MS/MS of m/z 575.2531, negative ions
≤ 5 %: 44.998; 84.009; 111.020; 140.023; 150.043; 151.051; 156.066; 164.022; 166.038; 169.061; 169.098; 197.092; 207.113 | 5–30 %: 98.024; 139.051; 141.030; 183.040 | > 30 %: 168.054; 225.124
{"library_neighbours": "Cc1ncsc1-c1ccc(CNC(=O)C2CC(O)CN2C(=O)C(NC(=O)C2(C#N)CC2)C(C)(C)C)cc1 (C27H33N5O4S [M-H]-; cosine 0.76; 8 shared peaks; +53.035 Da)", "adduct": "[M+HCOO]-", "formula": "C27H38N4O5S", "rdbe": "11", "name": "(S,R,S)-AHPC-Boc", "smiles": "Cc1ncsc1-c1ccc(CNC(=O)C2CC(O)CN2C(=O)C(NC(=O)OC(C)(C)C)C(C)(C)C)cc1", "instrument": "Orbitrap ID-X", "collision_energy": "NCE 60%"}
